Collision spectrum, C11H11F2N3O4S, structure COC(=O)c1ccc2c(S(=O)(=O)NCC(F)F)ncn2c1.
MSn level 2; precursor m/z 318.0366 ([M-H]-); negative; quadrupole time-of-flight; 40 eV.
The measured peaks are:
major (above 30% of base peak): 103.0302 / 147.0200
moderate (5-30%): 116.0379 / 117.0457 / 155.0487 / 162.0422 / 175.0522
minor (below 5%): 64.9707 / 115.0316 / 154.0419 / 160.0395 / 173.0348
Ion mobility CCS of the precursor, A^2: 170.2
